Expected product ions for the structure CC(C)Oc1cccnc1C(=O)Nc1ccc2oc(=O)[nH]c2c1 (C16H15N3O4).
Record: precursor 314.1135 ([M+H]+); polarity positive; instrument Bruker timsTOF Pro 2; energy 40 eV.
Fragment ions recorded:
#peak_mz | INTENSITY | label
94.029 | 100 | C5H4NO+
122.024 | 31 | C6H4NO2+
146.061 | 3 | C9H8NO+
151.051 | 7 | C7H7N2O2+
254.057 | 18 | C13H8N3O3+
CCS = 176.9
